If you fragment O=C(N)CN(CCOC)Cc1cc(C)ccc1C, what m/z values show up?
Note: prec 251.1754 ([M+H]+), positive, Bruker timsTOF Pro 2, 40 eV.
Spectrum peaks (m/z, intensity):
119.0858;100(C9H11+) 117.0700;8(C9H9+) 104.0621;6(C8H8+) 103.0542;4(C8H7+) 93.0704;2(C7H9+) 91.0545;22(C7H7+) 79.0543;3 77.0388;3(C6H5+)
CCS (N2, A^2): 156.9
